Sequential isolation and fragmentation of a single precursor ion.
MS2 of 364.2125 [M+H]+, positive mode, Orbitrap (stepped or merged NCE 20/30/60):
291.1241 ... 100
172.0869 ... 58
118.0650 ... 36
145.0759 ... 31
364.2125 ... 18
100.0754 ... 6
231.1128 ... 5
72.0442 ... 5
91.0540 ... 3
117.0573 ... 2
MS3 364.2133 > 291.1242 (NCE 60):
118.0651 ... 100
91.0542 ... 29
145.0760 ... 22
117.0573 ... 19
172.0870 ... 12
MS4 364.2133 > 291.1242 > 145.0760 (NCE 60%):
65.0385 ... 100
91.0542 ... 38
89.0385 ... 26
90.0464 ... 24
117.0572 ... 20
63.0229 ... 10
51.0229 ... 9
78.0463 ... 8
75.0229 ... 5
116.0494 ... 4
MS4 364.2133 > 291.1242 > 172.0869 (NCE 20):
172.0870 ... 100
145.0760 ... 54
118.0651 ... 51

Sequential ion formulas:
C21H26N5O+ -(C4H11N)-> C17H15N4O+ -(C8H6N2O)-> C9H9N2+
C21H26N5O+ -(C4H11N)-> C17H15N4O+ -(C7H5NO)-> C10H10N3+
Formula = C21H25N5O
Name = N,N-diethyl-4-({[3-methyl-4-(1H-1,2,4-triazol-1-yl)phenyl]methyl}amino)benzamide
Smiles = CCN(CC)C(=O)c1ccc(NCc2ccc(-n3cncn3)c(C)c2)cc1
